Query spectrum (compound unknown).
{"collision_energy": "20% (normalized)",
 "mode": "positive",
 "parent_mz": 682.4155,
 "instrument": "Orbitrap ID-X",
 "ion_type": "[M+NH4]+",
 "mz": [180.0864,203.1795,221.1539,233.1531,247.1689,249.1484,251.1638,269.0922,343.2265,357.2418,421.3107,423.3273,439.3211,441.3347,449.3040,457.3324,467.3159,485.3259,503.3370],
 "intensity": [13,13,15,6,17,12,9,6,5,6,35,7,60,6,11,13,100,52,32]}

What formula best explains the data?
C36H56O11
Molecule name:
Ilexhainanoside D
Write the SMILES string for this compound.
CC1(C)CCC2(C(=O)OC3OC(CO)C(O)C(O)C3O)CCC3(C)C(=CCC4C5(C)CCC(O)C(C)(C(=O)O)C5CCC43C)C2C1O
